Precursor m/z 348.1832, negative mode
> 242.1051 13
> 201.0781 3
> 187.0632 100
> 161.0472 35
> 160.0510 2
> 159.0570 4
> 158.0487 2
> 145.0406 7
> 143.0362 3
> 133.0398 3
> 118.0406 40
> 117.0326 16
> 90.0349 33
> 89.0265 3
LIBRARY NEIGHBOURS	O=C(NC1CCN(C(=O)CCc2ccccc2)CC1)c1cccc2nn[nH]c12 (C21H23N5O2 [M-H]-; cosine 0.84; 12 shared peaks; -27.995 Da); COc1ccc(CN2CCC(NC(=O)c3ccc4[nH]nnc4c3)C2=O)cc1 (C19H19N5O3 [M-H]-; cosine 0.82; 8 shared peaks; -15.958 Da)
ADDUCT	[M-H]-
CANDIDATE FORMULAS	C20H23N5O (+0.6 ppm), C15H23F4N5 (+4.3 ppm), C12H27F4N5S (-5.3 ppm), C18H33Cl2NO (-9.9 ppm); 31 CHNOPSFCl formulas within 10 ppm
FORMULA	C20H23N5O
SMILES	Cc1cccc(CN2CCC(NC(=O)c3cccc4nn[nH]c34)CC2)c1
INSTRUMENT	Bruker timsTOF Pro 2
COLLISION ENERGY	60 eV
CCS	195.9
